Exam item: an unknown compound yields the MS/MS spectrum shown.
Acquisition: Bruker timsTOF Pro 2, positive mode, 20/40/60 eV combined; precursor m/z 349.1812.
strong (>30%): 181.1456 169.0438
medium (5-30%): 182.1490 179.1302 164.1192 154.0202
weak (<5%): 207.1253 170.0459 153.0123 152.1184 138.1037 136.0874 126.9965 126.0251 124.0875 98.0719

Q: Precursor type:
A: [M+H]+
Q: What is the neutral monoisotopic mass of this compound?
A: 348.1732
Q: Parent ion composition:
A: C16H25N6OS+
Q: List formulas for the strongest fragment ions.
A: 181.1456 C9H17N4+, 179.1302 C9H15N4+, 169.0438 C7H9N2OS+, 164.1192 C9H14N3+, 138.1037 C7H12N3+, 136.0874 C7H10N3+, 126.9965 C4H3N2OS+, 124.0875 C6H10N3+
Q: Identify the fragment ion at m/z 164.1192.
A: C9H14N3+
Q: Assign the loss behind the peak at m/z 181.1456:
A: C7H8N2OS
Q: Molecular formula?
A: C16H24N6OS
Q: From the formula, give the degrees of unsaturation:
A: 8
Q: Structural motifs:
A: urea, piperidine, thiazole
Q: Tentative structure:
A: CCc1nc(C2CCN(C(=O)Nc3ncc(C(C)C)s3)CC2)n[nH]1
Q: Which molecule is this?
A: 4-(5-ethyl-1H-1,2,4-triazol-3-yl)-N-[5-(propan-2-yl)-1,3-thiazol-2-yl]piperidine-1-carboxamide
